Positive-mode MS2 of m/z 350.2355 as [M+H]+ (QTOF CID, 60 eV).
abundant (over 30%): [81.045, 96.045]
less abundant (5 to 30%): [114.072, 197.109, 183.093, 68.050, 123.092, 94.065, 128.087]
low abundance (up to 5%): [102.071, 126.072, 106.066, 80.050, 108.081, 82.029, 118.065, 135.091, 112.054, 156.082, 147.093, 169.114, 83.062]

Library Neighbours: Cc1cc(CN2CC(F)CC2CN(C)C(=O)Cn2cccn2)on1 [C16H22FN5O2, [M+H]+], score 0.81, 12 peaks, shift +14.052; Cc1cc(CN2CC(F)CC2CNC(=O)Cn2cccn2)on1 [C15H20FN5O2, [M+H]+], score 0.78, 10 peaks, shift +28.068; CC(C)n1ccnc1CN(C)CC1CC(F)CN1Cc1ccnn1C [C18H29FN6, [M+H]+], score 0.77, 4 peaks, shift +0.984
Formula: C18H28FN5O
Fragments: 114.072 C6H9FN+, 96.045 C5H6NO+, 81.045 C4H5N2+
Smiles: Cc1cc(CN2CC(F)CC2CN(C)Cc2nccn2C(C)C)on1
